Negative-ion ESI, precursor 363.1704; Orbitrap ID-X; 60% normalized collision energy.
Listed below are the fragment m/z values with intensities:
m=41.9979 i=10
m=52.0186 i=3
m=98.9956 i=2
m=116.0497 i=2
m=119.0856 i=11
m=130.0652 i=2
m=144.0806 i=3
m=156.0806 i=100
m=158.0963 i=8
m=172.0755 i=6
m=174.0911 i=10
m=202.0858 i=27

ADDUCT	[M-H]-
NEUTRAL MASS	364.1787
FORMULA	C22H24N2O3
GROUPS	ester; amide; methoxy; benzene ring; indole
SMILES	COC(=O)C(Cc1c[nH]c2ccccc12)NC(=O)c1c(C)cc(C)cc1C
